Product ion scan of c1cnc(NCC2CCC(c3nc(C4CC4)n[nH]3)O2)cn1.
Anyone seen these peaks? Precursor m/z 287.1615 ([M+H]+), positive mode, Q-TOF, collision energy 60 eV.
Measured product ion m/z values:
abundant (> 30 %): m/z 79.030 [C4H3N2+] / 80.050 [C5H6N+] / 81.046 [C4H5N2+] / 92.050 / 93.045 [C5H5N2+] / 107.061 [C6H7N2+] / 108.057 [C5H6N3+] / 117.048 / 120.056 [C6H6N3+] / 123.080 / 132.057 [C7H6N3+] / 133.064 / 134.072 [C7H8N3+] / 148.088 [C8H10N3+]
less abundant (5–30 %): m/z 78.035 [C5H4N+] / 82.041 [C3H4N3+] / 96.057 [C4H6N3+] / 110.072 [C5H8N3+] / 146.072 [C8H8N3+] / 160.088 [C9H10N3+]
